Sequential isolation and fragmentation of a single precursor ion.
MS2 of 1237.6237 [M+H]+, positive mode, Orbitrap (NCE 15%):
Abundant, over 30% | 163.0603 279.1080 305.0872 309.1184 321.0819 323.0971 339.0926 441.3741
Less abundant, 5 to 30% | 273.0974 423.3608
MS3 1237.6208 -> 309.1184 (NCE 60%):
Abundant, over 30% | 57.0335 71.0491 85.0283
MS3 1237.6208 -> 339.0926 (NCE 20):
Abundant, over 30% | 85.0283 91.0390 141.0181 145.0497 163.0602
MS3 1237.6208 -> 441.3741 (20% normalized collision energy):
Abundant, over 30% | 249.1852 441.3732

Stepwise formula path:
C59H97O27+ -(C47H76O18)-> C12H21O9+
C59H97O27+ -(C29H48O25)-> C30H49O2+
- Composition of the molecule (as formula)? C59H96O27
- Which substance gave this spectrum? Primulic acid 2
- Inferred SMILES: C1CC(OC2OC(C(=O)O)C(O)C(OC3OC(CO)C(O)C(O)C3OC3OC(C)C(O)C(O)C3O)C2OC2OC(CO)C(OC3OCC(O)C(O)C3O)C(O)C2O)C(C)(C)C2CCC3(C)C(CCC45OCC6(CCC(C)(C)CC64)C(O)CC35C)C12C
